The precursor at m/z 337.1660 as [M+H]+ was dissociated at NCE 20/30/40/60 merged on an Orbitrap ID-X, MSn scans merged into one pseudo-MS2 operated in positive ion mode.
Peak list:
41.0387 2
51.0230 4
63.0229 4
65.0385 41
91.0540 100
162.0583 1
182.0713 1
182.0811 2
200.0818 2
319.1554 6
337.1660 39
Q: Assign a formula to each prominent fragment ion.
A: 319.1554 C19H19N4O+, 91.0540 C7H7+
Q: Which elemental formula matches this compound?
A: C19H20N4O2
Q: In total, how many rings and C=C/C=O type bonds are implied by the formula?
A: 12
Q: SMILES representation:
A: O=C(Nc1ccn(Cc2ccccc2)n1)c1noc2c1CCCCC2
